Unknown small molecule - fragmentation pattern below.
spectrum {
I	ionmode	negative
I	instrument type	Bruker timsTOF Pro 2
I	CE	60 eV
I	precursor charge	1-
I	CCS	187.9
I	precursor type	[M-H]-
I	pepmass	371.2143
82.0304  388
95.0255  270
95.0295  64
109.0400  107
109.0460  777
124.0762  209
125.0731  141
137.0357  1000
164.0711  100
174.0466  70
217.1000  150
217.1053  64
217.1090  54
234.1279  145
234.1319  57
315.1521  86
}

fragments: 137.0357 C6H5N2O2-, 124.0762 C7H10NO-, 109.0460 C7H6F-, 109.0400 C5H5N2O-, 82.0304 C4H4NO-
formula: C22H29FN2O2
groups: amide, lactam, benzene ring, aryl fluoride
smiles: O=C1CCC(NC(=O)C2(Cc3cccc(F)c3)CCCCC2)C2(CCC2)N1
